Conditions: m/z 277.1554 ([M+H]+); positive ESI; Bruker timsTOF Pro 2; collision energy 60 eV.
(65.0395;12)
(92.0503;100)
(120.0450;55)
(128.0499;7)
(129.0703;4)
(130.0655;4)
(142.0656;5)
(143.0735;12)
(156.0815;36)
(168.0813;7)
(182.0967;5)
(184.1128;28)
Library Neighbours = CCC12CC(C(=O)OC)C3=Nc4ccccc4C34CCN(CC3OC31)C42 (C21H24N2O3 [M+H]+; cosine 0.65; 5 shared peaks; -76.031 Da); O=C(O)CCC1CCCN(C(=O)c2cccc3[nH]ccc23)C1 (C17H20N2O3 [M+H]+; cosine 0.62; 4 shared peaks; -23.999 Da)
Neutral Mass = 276.1474
Formula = C15H20N2O3
Smiles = c1cccc(C(=O)NCC(=O)O)c1NC1CCCCC1
